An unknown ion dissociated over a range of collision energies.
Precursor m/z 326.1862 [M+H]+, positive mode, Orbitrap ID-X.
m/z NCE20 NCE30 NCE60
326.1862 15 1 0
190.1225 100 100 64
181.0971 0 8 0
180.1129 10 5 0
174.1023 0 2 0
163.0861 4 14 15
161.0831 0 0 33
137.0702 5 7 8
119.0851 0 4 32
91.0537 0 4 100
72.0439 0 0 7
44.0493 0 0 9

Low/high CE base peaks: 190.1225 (C12H16NO+) / 91.0537 (C7H7+).
Formula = C19H23N3O2
Name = N-[2-(4-cyclopropyl-6-oxo-1,6-dihydropyrimidin-1-yl)ethyl]-2-phenylbutanamide
Smiles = CCC(C(=O)NCCn1cnc(C2CC2)cc1=O)c1ccccc1
